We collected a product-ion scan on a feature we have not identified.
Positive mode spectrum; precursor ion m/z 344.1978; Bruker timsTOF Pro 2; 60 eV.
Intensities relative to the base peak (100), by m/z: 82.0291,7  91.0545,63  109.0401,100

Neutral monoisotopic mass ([M+H]+): 344.1978 - 1.0073 = 343.1905 Da
Accurate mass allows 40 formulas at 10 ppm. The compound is C19H25N3O3 (+2.7 ppm, 9 rings plus double bonds).
Given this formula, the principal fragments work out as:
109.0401 C5H5N2O+, loss of C14H21NO2
91.0545 C7H7+, loss of C12H19N3O3; benzyl/tropylium
82.0291 C4H4NO+, loss of C15H22N2O2
Annotation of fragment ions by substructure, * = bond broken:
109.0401 *C(=O)c1cnn(*)c1C
91.0545 *Cc1ccccc1
Solution: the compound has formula C19H25N3O3 and SMILES Cc1c(C(=O)N(Cc2ccccc2)C(C)C(=O)O)cnn1C(C)(C)C.
